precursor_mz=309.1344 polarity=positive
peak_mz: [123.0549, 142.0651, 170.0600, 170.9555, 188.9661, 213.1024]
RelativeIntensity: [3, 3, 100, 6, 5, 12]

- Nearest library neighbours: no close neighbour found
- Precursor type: [M+H]+
- Empirical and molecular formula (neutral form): C17H16N4O2
- Give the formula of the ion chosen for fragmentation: C17H17N4O2+
- Which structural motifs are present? amide, benzene ring
- In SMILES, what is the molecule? O=C(NCCn1ncccc1=O)c1ccc(-n2cccc2)cc1
- Instrument: Orbitrap ID-X
- Which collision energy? 30% (normalized)
